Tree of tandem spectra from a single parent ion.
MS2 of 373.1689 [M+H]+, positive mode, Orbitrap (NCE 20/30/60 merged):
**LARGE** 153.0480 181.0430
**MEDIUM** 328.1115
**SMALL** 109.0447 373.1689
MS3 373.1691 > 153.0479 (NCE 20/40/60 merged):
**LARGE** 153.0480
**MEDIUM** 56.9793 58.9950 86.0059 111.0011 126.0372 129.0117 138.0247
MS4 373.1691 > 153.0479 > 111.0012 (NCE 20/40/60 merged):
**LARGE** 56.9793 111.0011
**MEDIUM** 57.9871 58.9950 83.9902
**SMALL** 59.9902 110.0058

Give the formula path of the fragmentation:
C19H25N4O2S+ -(C12H16N2O2)-> C7H9N2S+ -(C3H6)-> C4H3N2S+
FORMULA	C19H24N4O2S
SMILES	N1(c2nccs2)CCCC1C(=O)NC(Cc1ccccc1)C(=O)N(C)C
